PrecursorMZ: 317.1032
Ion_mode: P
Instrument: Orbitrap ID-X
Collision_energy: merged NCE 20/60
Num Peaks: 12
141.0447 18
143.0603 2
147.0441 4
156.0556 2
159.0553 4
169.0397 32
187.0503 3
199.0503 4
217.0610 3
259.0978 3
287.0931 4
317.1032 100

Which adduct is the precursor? [M+H]+. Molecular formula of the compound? C18H12N4O2. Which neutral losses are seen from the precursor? CH2O (formaldehyde) to 287.0931. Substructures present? benzene ring, pyrimidine. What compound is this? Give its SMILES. c1cc(-c2ccnc3nc(-c4ccccc4)nn23)cc2c1OCO2. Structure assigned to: 7-(1,3-benzodioxol-5-yl)-2-phenyl[1,2,4]triazolo[1,5-a]pyrimidine.
